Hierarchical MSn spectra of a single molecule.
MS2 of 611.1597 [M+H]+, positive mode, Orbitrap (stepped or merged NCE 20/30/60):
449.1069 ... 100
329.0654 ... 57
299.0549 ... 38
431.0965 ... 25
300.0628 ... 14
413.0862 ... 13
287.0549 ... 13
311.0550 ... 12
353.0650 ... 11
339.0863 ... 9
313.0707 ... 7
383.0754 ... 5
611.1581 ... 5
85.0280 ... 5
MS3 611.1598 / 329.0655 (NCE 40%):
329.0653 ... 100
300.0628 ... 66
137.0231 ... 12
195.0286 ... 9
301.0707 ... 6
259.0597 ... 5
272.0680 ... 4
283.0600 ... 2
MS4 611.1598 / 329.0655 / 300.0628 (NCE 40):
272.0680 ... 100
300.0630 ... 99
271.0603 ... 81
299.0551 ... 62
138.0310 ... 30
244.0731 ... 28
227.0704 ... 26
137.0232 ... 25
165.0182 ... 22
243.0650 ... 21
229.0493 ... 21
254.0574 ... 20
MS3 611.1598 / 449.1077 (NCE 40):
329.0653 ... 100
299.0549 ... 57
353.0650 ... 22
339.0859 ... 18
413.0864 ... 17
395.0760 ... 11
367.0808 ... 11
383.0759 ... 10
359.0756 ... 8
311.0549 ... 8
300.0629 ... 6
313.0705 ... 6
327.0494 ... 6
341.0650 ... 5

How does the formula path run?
C27H31O16+, minus C10H18O9 gives C17H13O7+, minus CHO gives C16H12O6+
C27H31O16+, minus C6H10O5 gives C21H21O11+
1. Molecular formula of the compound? C27H30O16
2. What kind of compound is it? Phenylpropanoids and polyketides / Flavonoids
3. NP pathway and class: Shikimates and Phenylpropanoids; Flavonoids
4. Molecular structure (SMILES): O=c1cc(-c2ccc(O)c(O)c2)oc2c(C3OC(CO)C(O)C(O)C3OC3OC(CO)C(O)C(O)C3O)c(O)cc(O)c12
5. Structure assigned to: 2''-O-beta-L-galactopyranosylorientin
6. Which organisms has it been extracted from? Trollius ledebouri, Cannabis sativa
